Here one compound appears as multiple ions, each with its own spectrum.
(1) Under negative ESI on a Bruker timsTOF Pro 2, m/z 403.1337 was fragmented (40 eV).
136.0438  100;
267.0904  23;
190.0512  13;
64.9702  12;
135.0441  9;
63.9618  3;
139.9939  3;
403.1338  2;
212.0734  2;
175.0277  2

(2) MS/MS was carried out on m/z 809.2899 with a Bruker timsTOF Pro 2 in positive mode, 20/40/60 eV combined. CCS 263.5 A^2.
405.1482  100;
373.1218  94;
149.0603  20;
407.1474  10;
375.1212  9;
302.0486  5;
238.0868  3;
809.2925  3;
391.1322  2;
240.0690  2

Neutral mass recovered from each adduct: 404.1410 from 403.1337 as [M-H]-, 404.1413 from 809.2899 as [2M+H]+.
Question: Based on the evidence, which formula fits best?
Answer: C20H24N2O5S
Question: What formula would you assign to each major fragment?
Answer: from the [2M+H]+ precursor, 405.1482 C20H25N2O5S+, 373.1218 C19H21N2O4S+, 302.0486 C15H12NO4S+, 238.0868 C15H12NO2+, 149.0603 C9H9O2+
Question: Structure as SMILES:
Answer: N(Cc1ccc(C(=O)OC)cc1)C(=O)c1cccc(S(=O)(=O)N(CC)CC)c1
